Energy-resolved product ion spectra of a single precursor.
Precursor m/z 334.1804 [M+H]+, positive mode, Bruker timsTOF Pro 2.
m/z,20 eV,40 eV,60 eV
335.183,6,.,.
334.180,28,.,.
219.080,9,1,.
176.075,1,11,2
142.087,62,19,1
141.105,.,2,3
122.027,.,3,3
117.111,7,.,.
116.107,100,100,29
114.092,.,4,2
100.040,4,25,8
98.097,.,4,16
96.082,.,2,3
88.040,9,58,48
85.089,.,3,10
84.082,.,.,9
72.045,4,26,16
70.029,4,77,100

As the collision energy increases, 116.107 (C6H14NO+) gives way to 70.029 (C3H4NO+) as the dominant ion.
Which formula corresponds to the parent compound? C14H27N3O4S
What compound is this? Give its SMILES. CCC1COCCN1C(=O)NCC1CCN(S(C)(=O)=O)CC1
